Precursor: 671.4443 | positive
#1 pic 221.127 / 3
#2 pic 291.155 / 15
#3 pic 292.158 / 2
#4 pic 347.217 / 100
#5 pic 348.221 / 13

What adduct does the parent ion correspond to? [2M+Na]+. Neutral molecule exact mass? 324.2274. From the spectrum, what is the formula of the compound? C15H28N6O2. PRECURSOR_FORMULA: C30H56N12NaO4+. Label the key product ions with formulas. 347.217 C15H28N6NaO2+, 291.155 C11H20N6NaO2+. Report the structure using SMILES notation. CN(C)C(=O)CC1(O)CCCN(Cc2nnnn2C(C)(C)C)C1. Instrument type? Bruker timsTOF Pro 2. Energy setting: 40 eV. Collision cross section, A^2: 258.2.
